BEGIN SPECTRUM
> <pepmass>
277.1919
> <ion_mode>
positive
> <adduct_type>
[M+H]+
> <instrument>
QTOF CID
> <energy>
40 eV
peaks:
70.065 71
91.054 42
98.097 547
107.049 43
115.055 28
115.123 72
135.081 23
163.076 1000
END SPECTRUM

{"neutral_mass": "276.1838", "fragments": "163.076 C10H11O2+, 115.123 C6H15N2+, 98.097 C6H12N+", "formula": "C16H24N2O2", "smiles": "CC(C)c1ccc(O)c(C(=O)NC2CCN(C)CC2)c1"}
